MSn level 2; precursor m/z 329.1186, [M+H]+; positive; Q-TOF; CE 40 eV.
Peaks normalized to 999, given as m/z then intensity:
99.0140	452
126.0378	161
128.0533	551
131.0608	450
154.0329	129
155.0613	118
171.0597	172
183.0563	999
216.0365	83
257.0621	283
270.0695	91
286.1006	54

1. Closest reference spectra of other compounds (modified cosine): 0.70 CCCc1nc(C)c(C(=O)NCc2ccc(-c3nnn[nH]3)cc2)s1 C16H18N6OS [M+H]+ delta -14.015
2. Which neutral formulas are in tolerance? C15H16N6OS (+2.1 ppm), C11H16N6O6 (-5.5 ppm), C9H16ClF3N8 (-7.7 ppm); 66 CHNOPSFCl formulas within 10 ppm
3. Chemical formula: C15H16N6OS
4. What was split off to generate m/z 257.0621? C4H8O
5. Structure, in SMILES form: CCCc1ncc(C(=O)NCc2ccc(-c3nnn[nH]3)cc2)s1
